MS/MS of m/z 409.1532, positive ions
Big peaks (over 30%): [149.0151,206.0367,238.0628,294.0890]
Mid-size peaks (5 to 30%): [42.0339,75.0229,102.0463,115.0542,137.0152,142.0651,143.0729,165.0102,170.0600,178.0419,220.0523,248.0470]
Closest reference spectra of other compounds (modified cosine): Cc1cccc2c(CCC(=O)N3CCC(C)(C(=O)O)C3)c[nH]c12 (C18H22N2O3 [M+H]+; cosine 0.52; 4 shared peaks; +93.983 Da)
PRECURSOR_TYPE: [M+H]+
Anyone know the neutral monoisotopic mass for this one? 408.1452
Which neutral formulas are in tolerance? C21H29ClN2S2 (-0.4 ppm), C20H25ClN2O5 (+1.8 ppm), C19H25N2O6P (+2.2 ppm), C12H30Cl2N6O3S (-4.4 ppm); 86 CHNOPSFCl formulas within 5 ppm
Top-ranked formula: C20H25ClN2O5
What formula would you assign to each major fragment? 294.0890 C15H17ClNO3+; 238.0628 C12H13ClNO2+; 220.0523 C12H11ClNO+; 206.0367 C11H9ClNO+; 142.0651 C10H8N+
How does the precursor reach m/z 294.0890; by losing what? C5H9NO2
Detected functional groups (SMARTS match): ester; methoxy; primary amine; benzene ring; aryl chloride
Known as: Levamlodipine
Structural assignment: CCOC(=O)C1=C(COCCN)NC(C)=C(C(=O)OC)C1c1ccccc1Cl
Instrument: Orbitrap ID-X, MSn scans merged into one pseudo-MS2
Collision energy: merged NCE 15/20/40/60
